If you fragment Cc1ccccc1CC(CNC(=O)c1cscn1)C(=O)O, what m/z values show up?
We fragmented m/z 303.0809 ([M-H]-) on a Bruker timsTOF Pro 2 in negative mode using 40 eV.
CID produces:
83.993:100
126.997:93
163.074:4
163.079:5
CCS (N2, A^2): 176.1
